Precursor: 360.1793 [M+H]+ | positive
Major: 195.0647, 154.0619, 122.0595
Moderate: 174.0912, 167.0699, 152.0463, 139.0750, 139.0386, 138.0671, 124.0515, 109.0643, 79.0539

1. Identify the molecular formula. C20H25NO5
2. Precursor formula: C20H26NO5+
3. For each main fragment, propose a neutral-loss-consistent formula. 195.0647 C10H11O4+, 154.0619 C8H10O3+, 152.0463 C8H8O3+, 139.0750 C8H11O2+, 122.0595 C7H8NO+
4. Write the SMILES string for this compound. c1(O)cc(C(C)C)c(NC(=O)c2cc(OC)c(OC)c(OC)c2)cc1C
5. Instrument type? Orbitrap ID-X
6. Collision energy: 60% (normalized)
